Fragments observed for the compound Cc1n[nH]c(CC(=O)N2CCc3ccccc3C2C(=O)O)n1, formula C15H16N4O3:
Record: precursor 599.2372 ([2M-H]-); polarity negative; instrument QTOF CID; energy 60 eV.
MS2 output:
255.125 / 1000;
158.062 / 42;
130.067 / 27;
122.036 / 427;
96.057 / 669
CCS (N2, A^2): 237.6
